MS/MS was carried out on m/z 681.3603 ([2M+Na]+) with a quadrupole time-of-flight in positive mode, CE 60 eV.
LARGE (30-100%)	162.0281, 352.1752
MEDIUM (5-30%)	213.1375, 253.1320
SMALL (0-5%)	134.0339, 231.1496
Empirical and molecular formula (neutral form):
C17H23N5O2
Product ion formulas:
352.1752 C17H23N5NaO2+, 253.1320 C14H18N2NaO+, 213.1375 C14H17N2+, 162.0281 C5H5N3NaO2+
Functional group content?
amide; pyridine
Output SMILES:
n1ccccc1N(CC1CCCCC1)C(=O)Cn1ncn(C)c1=O
